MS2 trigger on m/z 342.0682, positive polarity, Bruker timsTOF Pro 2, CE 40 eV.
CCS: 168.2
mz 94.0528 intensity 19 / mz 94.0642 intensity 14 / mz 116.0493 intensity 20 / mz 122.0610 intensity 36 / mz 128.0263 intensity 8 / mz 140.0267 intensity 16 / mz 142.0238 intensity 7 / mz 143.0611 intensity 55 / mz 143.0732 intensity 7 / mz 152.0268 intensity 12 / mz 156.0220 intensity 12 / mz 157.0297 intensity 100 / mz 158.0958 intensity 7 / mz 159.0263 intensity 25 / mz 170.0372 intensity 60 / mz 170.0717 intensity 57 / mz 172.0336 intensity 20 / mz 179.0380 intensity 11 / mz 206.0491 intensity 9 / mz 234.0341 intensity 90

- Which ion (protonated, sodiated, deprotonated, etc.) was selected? [M+H]+
- Neutral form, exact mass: 341.0601
- From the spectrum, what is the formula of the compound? C14H16ClN3O3S
- Proposed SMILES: O=S(=O)(Nc1cccc(CO)c1Cl)c1ccnn1C1CCC1
